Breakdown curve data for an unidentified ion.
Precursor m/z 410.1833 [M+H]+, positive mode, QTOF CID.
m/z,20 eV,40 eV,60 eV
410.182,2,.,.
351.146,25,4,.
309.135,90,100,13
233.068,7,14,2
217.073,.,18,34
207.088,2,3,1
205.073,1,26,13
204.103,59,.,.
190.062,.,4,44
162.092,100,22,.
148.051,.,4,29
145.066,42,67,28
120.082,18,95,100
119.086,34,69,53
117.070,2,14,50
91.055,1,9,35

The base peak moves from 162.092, C10H12NO+, at the lowest energy to 120.082, C8H10N+, at the highest.
1. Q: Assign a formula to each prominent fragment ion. 351.146 C19H19N4O3+; 309.135 C17H17N4O2+; 233.068 C10H9N4O3+; 217.073 C10H9N4O2+; 205.073 C9H9N4O2+; 204.103 C12H14NO2+; 190.062 C9H8N3O2+; 162.092 C10H12NO+
2. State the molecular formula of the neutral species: C21H23N5O4
3. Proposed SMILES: CC(=O)NC(CC(=O)Nc1cnc2c(c1)c(=O)n(C)c(=O)n2C)c1ccc(C)cc1
